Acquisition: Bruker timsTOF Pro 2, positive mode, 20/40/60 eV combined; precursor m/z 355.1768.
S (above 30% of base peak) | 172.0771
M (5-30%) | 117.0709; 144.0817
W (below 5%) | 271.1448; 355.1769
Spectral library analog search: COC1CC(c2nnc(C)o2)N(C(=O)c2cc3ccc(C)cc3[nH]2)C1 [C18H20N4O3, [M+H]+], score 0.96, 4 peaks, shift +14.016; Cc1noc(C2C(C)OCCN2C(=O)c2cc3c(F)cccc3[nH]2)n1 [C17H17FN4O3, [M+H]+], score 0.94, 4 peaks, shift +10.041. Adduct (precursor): [M+H]+. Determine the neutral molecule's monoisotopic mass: 354.1692. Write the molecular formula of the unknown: C19H22N4O3. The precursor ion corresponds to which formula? C19H23N4O3+. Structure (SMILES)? c1(C)nnc(C2CC(OC)CN2C(=O)c2cc3c(C)cc(C)cc3[nH]2)o1. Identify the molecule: 2-[(2R,4S)-4-methoxy-2-(5-methyl-1,3,4-oxadiazol-2-yl)pyrrolidine-1-carbonyl]-4,6-dimethyl-1H-indole.
